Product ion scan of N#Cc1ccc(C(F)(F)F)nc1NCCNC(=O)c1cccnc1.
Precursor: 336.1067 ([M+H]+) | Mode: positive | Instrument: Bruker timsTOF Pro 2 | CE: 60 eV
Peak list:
78.0338;100 <C5H4N+>
80.0490;3 <C5H6N+>
106.0290;23 <C6H4NO+>
144.0562;3
174.0476;2
Ion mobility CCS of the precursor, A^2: 176.6
